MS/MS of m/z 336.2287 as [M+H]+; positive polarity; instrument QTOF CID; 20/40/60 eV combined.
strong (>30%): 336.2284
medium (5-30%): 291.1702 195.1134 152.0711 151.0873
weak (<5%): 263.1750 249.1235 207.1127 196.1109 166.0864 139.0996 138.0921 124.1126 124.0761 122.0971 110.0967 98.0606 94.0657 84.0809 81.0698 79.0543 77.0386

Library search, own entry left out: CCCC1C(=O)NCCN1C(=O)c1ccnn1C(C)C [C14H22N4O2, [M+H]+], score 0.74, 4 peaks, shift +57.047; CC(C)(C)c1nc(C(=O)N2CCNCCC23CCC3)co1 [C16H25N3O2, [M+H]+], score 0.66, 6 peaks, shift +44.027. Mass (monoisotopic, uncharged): 335.2209. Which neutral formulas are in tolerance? C18H29N3O3 (+1.6 ppm), C15H30FN3O4 (-1.8 ppm), C16H31F2N3S (+2.2 ppm), C16H28F3N3O (+8.9 ppm); 16 CHNOPSFCl formulas within 10 ppm. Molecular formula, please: C18H29N3O3. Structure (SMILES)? CN(C)C1CCC2C(C1)OCCN2C(=O)c1cc(C(C)(C)C)on1.
